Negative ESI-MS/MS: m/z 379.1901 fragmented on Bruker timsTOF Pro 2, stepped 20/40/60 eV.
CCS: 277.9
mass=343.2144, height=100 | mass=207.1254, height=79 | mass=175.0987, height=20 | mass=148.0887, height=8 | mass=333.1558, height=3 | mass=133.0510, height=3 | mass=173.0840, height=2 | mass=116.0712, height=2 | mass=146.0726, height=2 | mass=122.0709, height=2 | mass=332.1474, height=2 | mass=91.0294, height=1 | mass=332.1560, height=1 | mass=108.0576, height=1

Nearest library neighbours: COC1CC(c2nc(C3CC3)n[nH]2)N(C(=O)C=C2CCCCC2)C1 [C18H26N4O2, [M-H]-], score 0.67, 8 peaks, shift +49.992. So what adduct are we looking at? [M+Cl]-. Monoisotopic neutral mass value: 344.2212. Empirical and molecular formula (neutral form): C19H28N4O2. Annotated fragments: 343.2144 C19H27N4O2-; 207.1254 C10H15N4O-; 175.0987 C9H11N4-; 148.0887 C8H10N3-. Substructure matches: amide, methoxy, pyrrolidine. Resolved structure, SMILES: COC1CC(c2nc(C3CC3)n[nH]2)N(C(=O)C=C2CCC(C)CC2)C1.
